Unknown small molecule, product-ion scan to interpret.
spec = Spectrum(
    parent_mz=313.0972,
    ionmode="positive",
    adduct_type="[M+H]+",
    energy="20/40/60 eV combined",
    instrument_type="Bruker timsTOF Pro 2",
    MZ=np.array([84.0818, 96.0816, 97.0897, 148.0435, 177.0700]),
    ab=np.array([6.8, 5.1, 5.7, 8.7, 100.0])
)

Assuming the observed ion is [M+H]+, M is 313.0972 - 1.0073 = 312.0899 Da.
Neutral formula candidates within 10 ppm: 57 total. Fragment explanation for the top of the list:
C11H14FN6O2P -0.2 ppm, 100%
C10H10F2N8O2 +1.4 ppm, 100%
C12H16N4O4S +2.2 ppm, 100%
C17H13FN2O3 -3.5 ppm, 100%
C13H17FN4S2 +6.6 ppm, 100%
Fragments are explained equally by C12H16N4O4S and C10H10F2N8O2; identified formula C12H16N4O4S (+2.2 ppm, RDBE 7).
What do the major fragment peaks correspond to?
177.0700 C6H13N2O2S+, loss of C6H4N2O2
148.0435 C5H10NO2S+, loss of C7H7N3O2
97.0897 C6H11N+, loss of C6H6N3O4S
96.0816 C6H10N+, loss of C6H7N3O4S
84.0818 C5H10N+, loss of C7H7N3O4S; tetrahydropyridinium (piperidine type)
Bond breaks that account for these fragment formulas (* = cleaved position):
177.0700 *CN1CCC(S(N)(=O)=O)CC1
97.0897 *CN1CCC(*)CC1
96.0816 *CN1CCC(*)CC1
84.0818 *C1CCN(*)CC1
Hence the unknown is NS(=O)(=O)C1CCN(Cc2nc(-c3ccco3)no2)CC1, corresponding to C12H16N4O4S.
